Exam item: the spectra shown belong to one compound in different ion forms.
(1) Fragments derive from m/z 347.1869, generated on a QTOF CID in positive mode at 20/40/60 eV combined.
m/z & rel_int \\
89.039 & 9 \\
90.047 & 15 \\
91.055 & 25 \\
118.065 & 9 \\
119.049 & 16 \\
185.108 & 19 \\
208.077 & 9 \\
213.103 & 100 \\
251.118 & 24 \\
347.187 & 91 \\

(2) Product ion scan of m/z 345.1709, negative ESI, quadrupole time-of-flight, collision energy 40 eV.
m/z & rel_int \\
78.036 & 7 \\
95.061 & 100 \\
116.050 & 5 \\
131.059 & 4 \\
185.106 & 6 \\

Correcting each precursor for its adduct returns 346.1796 from 347.1869 as [M+H]+; 346.1782 from 345.1709 as [M-H]-.
formula	C21H22N4O
fragments	from the [M-H]- precursor, 185.106 C12H13N2-, 131.059 C8H7N2-, 116.050 C8H6N-, 95.061 C5H7N2-
smiles	Cc1cc(C)n(Cc2cccc(C(=O)NC3CC3c3cccnc3)c2)n1
